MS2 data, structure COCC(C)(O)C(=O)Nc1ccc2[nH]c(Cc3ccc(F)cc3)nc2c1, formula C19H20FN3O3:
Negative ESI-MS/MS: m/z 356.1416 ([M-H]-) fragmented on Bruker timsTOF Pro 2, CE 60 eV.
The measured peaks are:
240.095:100[C14H11FN3-] 239.089:36 249.074:11 140.027:10 250.079:9[C15H9FN3-] 225.083:8[C14H10FN2-] 224.072:7 225.079:6
CCS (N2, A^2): 204.7
